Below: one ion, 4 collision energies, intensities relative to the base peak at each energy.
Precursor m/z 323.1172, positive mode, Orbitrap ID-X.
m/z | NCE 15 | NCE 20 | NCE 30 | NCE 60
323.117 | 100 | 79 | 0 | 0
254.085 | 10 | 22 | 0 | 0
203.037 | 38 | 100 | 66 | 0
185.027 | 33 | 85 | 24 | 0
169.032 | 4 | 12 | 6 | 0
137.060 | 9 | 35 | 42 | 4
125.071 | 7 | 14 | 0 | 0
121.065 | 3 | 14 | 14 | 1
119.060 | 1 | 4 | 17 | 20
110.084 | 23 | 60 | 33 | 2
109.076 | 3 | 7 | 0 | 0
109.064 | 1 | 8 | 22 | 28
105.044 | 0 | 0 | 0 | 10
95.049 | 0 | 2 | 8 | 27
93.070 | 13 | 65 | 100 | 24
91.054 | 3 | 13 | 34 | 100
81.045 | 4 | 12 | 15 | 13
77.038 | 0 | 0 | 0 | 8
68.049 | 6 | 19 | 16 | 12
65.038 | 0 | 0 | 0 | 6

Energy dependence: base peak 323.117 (C14H19N4O3S+) at low CE -> 91.054 (C7H7+) at high CE.
Which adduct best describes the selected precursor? [M+H]+
Which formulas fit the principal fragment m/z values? 254.085 C12H16NO3S+, 185.027 C8H9O3S+, 169.032 C8H9O2S+, 121.065 C8H9O+, 109.064 C7H9O+, 105.044 C6H5N2+, 93.070 C7H9+, 91.054 C7H7+
What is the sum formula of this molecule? C14H18N4O3S
Write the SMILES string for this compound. COc1ccc(C)cc1S(=O)(=O)N1CCC(n2ccnn2)C1
